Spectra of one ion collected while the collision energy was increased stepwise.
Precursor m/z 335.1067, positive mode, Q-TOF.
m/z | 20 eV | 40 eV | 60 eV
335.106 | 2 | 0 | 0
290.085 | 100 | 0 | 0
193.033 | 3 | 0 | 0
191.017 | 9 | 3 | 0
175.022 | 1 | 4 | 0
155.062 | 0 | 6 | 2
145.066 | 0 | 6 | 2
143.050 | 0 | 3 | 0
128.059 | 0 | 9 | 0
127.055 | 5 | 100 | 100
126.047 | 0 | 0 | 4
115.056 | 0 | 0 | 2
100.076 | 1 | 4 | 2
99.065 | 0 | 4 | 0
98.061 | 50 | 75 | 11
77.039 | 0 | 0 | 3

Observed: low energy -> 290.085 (C15H16NO3S+) base peak; high energy -> 127.055 (C10H7+) base peak.
Ion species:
[M+H]+
Which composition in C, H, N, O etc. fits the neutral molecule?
C16H18N2O4S
What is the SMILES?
CC1OCCN(S(=O)(=O)c2cccc3ccccc23)C1C(N)=O
